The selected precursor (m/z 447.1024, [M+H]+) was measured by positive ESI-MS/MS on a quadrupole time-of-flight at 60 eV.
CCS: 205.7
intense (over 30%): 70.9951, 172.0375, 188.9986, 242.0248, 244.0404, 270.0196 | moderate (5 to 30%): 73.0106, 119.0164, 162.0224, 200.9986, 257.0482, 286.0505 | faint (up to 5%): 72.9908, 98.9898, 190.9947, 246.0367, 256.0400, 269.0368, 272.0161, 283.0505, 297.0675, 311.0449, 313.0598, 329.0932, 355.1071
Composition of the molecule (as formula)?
C19H21F3N2O3S2
What's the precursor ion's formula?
C19H22F3N2O3S2+
Can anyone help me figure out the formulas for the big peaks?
270.0196 C12H7F3NOS+; 119.0164 C4H7O2S+; 70.9951 C3H3S+
Structural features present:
amide, sulfone, benzene ring, thiazole, trifluoromethyl
Connectivity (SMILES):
c1cc(C(F)(F)F)ccc1-c1nc(C)c(C(=O)N(CCC)C2CCS(=O)(=O)C2)s1
